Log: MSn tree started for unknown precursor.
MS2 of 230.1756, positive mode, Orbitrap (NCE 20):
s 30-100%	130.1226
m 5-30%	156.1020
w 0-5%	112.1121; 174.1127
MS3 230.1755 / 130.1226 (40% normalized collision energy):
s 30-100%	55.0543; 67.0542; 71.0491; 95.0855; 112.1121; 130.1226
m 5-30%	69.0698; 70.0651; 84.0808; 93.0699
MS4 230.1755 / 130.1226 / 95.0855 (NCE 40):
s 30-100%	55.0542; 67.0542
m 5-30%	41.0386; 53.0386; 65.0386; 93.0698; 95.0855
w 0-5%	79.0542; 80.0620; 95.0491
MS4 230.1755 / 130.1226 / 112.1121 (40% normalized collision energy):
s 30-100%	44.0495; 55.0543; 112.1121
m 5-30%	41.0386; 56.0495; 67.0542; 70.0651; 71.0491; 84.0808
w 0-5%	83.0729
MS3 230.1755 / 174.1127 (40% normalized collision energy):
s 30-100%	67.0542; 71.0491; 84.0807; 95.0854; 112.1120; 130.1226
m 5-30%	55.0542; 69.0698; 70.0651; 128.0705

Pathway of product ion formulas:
C12H24NO3+, minus C5H8O2 gives C7H16NO+, minus H5NO gives C7H11+
C12H24NO3+, minus C5H8O2 gives C7H16NO+, minus H2O gives C7H14N+
C12H24NO3+, minus C4H8 gives C8H16NO3+
{"adduct": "[M+H]+", "formula": "C12H23NO3", "class": "Piperidinecarboxylic acids and derivatives", "smiles": "C(C)C(C)OC(=O)N1CCCCC1CCO", "name": "Icaridin"}
